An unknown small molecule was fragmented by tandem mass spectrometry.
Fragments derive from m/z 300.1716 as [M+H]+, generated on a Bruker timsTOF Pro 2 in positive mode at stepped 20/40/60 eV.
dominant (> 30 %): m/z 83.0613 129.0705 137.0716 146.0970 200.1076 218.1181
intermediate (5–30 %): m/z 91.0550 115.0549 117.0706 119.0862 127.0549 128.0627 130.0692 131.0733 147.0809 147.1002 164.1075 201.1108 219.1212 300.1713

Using [M+H]+, the arithmetic 300.1716 - 1.0073 gives 299.1643 Da for M.
22 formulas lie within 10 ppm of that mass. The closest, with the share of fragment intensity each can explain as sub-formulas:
C8H23FN7O2P +2.8 ppm, 78%
C17H21N3O2 +3.2 ppm, 95%
C12H22ClN7 +6.0 ppm, 82%
C10H18FN9O +8.3 ppm, 94%
Tie-break: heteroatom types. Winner C17H21N3O2 (+3.2 ppm, RDBE 9); runner-up C10H18FN9O needs more element kinds.
Consistent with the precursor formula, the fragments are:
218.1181 C13H16NO2+, loss of C4H6N2
200.1076 C13H14NO+, loss of C4H8N2O
146.0970 C10H12N+, loss of C7H10N2O2
137.0716 C7H9N2O+, loss of C10H13NO
129.0705 C10H9+, loss of C7H13N3O2
119.0862 C9H11+, loss of C8H11N3O2
83.0613 C4H7N2+, loss of C13H15NO2
Fragmentation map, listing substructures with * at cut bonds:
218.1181 *CCC(=O)N1CCc2ccccc2C1CO
200.1076 *CCC(=O)N1CCc2ccccc2C1C*
146.0970 *CC1c2ccccc2CCN1*
137.0716 *C(=O)CCn1cc(C)cn1
It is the C17H21N3O2 compound drawn as Cc1cnn(CCC(=O)N2CCc3ccccc3C2CO)c1.
